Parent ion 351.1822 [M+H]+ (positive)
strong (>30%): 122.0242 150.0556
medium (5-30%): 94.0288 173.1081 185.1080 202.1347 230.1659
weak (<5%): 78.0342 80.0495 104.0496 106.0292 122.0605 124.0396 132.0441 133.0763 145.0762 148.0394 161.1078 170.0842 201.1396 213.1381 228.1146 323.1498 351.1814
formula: C20H22N4O2
fragments: 202.1347 C12H16N3+, 185.1080 C12H13N2+, 173.1081 C11H13N2+, 150.0556 C8H8NO2+, 145.0762 C9H9N2+, 124.0396 C6H6NO2+, 122.0242 C6H4NO2+, 94.0288 C5H4NO+
smiles: CCOc1ncccc1C(=O)N1CCCC(c2nc3ccccc3[nH]2)C1
name: 2-[1-(2-ethoxypyridine-3-carbonyl)piperidin-3-yl]-1H-1,3-benzodiazole
instrument: Bruker timsTOF Pro 2
collision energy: 40 eV
ccs: 180.0
